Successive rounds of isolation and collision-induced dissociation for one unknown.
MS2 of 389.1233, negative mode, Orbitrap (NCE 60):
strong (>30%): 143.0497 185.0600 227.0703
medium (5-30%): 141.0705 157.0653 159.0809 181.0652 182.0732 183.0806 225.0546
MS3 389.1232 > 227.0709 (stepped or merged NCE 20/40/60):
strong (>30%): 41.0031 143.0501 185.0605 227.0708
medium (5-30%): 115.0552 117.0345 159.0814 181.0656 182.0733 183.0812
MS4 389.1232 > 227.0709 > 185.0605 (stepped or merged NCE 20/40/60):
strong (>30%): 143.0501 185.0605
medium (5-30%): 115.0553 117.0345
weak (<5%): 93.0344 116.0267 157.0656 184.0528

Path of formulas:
C20H21O8- -(C6H10O5)-> C14H11O3- -(C2H2O)-> C12H9O2-
{"adduct": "[M-H]-", "formula": "C20H22O8", "class": "Stilbenes / Stilbene glycosides", "np_class": "Shikimates and Phenylpropanoids / Stilbenoids / Monomeric stilbenes", "smiles": "OCC1OC(Oc2cc(O)cc(C=Cc3ccc(O)cc3)c2)C(O)C(O)C1O", "name": "Resveratrol 3-Glucoside", "reported_from": "Vitis vinifera, Picea sitchensis and 46 more"}
